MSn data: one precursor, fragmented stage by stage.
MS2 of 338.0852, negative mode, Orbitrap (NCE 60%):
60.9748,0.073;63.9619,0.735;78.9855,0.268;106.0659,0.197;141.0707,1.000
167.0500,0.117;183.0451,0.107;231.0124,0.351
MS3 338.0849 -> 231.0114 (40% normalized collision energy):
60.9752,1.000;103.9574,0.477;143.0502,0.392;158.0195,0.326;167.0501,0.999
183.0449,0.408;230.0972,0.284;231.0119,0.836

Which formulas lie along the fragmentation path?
C19H16NO3S- -(C7H9N)-> C12H7O3S-
adduct	[M-H]-
formula	C19H17NO3S
smiles	Cc1cccc(NC(=O)CS(=O)(=O)c2ccc3ccccc3c2)c1
name	N-(3-methylphenyl)-2-(2-naphthylsulfonyl)acetamide
